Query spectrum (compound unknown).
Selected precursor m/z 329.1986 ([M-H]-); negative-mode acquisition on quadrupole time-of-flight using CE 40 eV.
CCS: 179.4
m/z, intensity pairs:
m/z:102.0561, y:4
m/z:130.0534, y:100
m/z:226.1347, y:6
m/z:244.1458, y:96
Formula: C18H26N4O2
Groups: tertiary amine, carbamate, benzene ring, piperidine, pyrazole
Smiles: CCCNC(=O)OCC1CCCCN1Cc1ccc2cn[nH]c2c1
